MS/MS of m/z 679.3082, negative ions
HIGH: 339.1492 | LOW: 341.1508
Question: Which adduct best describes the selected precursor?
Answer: [2M-H]-
Question: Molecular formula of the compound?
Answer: C15H24N4O3S
Question: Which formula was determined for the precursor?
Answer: C30H47N8O6S2-
Question: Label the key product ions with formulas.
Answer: 339.1492 C15H23N4O3S-
Question: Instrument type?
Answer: Bruker timsTOF Pro 2
Question: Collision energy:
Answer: 20 eV
Question: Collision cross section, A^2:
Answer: 265.2
